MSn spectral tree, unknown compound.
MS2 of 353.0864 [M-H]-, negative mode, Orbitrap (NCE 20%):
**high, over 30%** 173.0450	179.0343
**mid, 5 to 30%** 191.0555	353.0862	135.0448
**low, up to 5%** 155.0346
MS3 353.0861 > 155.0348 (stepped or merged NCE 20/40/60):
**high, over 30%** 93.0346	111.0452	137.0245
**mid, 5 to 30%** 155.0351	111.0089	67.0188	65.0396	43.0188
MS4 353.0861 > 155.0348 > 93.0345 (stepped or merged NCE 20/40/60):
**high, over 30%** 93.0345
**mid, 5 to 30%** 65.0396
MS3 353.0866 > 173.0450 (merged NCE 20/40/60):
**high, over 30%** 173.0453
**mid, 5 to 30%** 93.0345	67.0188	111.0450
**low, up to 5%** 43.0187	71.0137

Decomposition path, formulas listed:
C16H17O9- -(C9H10O5)-> C7H7O4- -(CH2O3)-> C6H5O-
C16H17O9- -(C9H8O4)-> C7H9O5-
Which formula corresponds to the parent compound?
C16H18O9
Which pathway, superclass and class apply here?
Shikimates and Phenylpropanoids / Phenylpropanoids (C6-C3) / Cinnamic acids and derivatives
Molecule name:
Cryptochlorogenic acid
Inferred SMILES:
O=C(C=Cc1ccc(O)c(O)c1)OC1C(O)CC(O)(C(=O)O)CC1O
Which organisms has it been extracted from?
Prunus domestica, Morus alba, Cynara cardunculus and 23 more
